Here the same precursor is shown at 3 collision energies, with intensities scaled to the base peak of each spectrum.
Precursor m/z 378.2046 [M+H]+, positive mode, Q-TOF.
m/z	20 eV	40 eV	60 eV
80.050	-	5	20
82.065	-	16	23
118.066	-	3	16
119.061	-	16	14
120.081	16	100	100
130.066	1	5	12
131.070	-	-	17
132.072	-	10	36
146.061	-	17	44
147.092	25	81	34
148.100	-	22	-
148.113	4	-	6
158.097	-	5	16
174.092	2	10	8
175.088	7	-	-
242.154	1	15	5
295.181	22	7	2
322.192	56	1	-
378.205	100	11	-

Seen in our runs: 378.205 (C20H24N7O+) tops the low-energy scan, 120.081 (C8H10N+) tops the high-energy scan.
1. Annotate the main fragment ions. 242.154 C16H20NO+; 158.097 C11H12N+; 148.100 C9H12N2+; 147.092 C9H11N2+; 146.061 C9H8NO+; 130.066 C9H8N+; 120.081 C8H10N+; 119.061 C7H7N2+
2. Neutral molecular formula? C20H23N7O
3. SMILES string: N1(C(=O)C2CCN(c3ccc4nnnn4n3)CC2)CCCc2cccc(C)c21
